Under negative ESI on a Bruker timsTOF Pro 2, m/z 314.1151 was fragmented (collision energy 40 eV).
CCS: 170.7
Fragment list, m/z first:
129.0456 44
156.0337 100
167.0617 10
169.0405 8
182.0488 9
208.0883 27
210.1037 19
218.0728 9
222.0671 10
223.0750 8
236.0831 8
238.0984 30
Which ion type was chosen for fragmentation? [M-H]-
From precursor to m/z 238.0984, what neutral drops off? C2H4O3
State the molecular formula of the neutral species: C16H17N3O4
Best-matching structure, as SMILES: COCC1(C(=O)O)CCCN1C(=O)c1cccc2nccnc12
What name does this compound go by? 2-(methoxymethyl)-1-(quinoxaline-5-carbonyl)pyrrolidine-2-carboxylic acid
